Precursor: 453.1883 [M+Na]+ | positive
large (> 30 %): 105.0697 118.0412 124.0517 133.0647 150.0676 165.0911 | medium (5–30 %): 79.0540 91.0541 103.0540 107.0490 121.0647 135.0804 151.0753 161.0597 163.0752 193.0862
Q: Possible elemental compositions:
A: C24H30O7 (-0.2 ppm), C20H34F4OS2 (+0.8 ppm), C16H28FN8O3P (-3.5 ppm); 69 CHNOPSFCl formulas within 5 ppm
Q: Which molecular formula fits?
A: C24H30O7
Q: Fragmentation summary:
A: 165.0911 C10H13O2+; 150.0676 C9H10O2+; 133.0647 C9H9O+; 118.0412 C8H6O+; 105.0697 C8H9+
Q: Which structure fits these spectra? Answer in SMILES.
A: C(C)(=O)OC(c1ccc(OC)c(OC)c1)C(C)Oc1c(OC)cc(CC=C)cc1OC
Q: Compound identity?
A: Maceneolignan H
Q: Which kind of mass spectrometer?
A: Orbitrap ID-X
Q: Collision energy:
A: NCE 60
